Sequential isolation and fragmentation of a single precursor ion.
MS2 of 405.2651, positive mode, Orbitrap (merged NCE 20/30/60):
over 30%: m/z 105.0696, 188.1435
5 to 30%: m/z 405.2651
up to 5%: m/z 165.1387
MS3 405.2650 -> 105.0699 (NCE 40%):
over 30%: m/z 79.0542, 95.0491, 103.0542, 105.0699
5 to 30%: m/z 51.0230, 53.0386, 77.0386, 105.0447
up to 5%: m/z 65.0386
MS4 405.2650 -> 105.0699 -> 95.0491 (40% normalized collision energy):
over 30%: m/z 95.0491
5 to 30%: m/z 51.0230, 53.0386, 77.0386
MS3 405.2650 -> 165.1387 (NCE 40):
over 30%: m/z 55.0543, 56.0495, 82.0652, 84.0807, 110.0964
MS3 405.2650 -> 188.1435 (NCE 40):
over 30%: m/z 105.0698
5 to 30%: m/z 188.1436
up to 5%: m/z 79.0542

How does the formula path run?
C25H33N4O+ -(C17H24N4O)-> C8H9+
C25H33N4O+ -(C15H16N2O)-> C10H17N2+
C25H33N4O+ -(C12H15N3O)-> C13H18N+
Fragmented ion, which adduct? [M+H]+
Molecular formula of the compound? C25H32N4O
Structure, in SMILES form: Cc1ccccc1CN1CCC(N2CCC(n3c(=O)[nH]c4ccccc43)CC2)CC1
Name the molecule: TBPB
